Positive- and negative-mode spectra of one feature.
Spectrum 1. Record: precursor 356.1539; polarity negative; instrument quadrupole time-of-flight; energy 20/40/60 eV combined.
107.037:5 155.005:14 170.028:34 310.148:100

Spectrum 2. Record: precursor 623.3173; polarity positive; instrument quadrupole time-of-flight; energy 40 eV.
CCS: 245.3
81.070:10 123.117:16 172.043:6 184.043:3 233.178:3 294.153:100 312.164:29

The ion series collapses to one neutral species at 311.1557 from 356.1539 as [M+HCOO]-, 311.1550 from 623.3173 as [2M+H]+.
Chemical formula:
C16H25NO3S
Assign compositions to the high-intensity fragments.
from the [M+HCOO]- precursor, 310.148 C16H24NO3S-; 170.028 C7H8NO2S-; 155.005 C6H5NO2S-
What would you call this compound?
2-{3-[(4-methanesulfonylphenyl)amino]propyl}cyclohexan-1-ol
Give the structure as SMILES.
CS(=O)(=O)c1ccc(NCCCC2CCCCC2O)cc1
